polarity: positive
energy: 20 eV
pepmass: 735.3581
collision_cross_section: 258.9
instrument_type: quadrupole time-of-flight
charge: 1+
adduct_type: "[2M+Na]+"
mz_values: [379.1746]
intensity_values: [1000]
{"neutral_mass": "356.1848", "formula": "C19H24N4O3"}
